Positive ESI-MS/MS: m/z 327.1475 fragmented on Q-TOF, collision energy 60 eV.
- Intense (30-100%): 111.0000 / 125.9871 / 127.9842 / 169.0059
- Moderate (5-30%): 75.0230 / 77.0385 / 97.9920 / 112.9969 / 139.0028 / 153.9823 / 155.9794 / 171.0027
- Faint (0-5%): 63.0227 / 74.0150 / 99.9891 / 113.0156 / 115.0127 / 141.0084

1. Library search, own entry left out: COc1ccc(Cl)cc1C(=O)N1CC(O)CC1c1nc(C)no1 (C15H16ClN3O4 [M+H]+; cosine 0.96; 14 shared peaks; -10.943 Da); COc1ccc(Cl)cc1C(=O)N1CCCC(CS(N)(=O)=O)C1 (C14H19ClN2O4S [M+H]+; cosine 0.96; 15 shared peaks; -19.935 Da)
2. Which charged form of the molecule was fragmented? [M+H]+
3. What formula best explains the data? C16H23ClN2O3
4. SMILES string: CCC(CO)N1CCN(C(=O)c2cc(Cl)ccc2OC)CC1
